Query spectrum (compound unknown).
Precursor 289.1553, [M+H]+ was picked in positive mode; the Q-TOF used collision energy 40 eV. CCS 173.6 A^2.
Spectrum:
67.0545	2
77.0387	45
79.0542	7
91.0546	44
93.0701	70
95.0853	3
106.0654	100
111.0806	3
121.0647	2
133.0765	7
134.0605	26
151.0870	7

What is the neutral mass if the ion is [M+H]+? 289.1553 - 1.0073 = 288.1480 Da.
10 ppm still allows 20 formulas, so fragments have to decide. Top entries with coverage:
C9H20N8OS -0.2 ppm, 98%
C13H21FN2O4 -1.8 ppm, 88%
C16H20N2O3 +2.2 ppm, 98%
C10H21N6O2P +5.8 ppm, 98%
C9H17FN8O2 +7.5 ppm, 99%
Tied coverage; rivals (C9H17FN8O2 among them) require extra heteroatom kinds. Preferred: C16H20N2O3, +2.2 ppm, RDBE 8.
Explained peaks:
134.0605 C8H8NO+, loss of C8H13NO2
106.0654 C7H8N+, loss of C9H13NO3
93.0701 C7H9+, loss of C9H12N2O3
91.0546 C7H7+, loss of C9H14N2O3
77.0387 C6H5+, loss of C10H16N2O3
Substructures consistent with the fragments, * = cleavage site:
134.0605 *C(=O)c1cc(C)c(C)cn1
106.0654 *c1cc(C)c(C)cn1
93.0701 *C1CC2CC(*)C2C1
91.0546 *C1CC2CC(*)C2C1
Spectrum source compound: Cc1cnc(C(=O)NC2CC3CC(C(=O)O)CC32)cc1C, C16H20N2O3.
Some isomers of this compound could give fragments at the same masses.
